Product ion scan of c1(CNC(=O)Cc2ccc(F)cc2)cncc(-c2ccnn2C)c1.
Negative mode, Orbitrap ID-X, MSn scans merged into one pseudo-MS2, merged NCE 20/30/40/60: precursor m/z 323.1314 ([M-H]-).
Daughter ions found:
323.1302:1.00 C18H16FN4O-, 158.0721:0.58 C9H8N3-, 109.0452:0.57 C7H6F-, 213.0774:0.52 C11H9N4O-, 185.0824:0.46 C10H9N4-, 41.9981:0.15 CNO-, 156.0566:0.10 C9H6N3-, 198.0544:0.02 C10H6N4O-, 280.1245:0.02
